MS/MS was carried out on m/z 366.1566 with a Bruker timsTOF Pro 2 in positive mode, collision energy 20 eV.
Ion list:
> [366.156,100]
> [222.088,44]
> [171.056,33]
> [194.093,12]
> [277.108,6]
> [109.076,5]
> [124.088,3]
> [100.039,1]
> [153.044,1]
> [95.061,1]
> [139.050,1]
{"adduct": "[M+H]+", "neutral_mass": "365.1488", "precursor_ion": "C19H20N5O3+", "fragments": "222.088 C10H12N3O3+, 194.093 C9H12N3O2+, 171.056 C10H7N2O+", "formula": "C19H19N5O3", "rdbe": "13", "groups": "amide; lactam; nitrile; benzene ring; morpholine; pyrazole", "smiles": "CN1C(=O)COC(C(=O)N2CCc3c(C#N)cccc32)C1c1cnn(C)c1"}
